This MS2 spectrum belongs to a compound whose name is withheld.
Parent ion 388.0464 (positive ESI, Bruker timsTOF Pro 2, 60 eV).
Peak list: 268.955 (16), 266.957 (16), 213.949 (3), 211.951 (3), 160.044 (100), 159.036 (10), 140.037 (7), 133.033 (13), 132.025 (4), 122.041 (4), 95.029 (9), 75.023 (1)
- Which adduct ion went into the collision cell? [M+H]+
- Neutral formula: C18H15BrFN3O
- What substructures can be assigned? amide; benzene ring; pyrazole; aryl fluoride; aryl bromide
- Suggested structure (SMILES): Cc1ccc(NC(=O)c2nn(-c3ccccc3F)cc2Br)c(C)c1
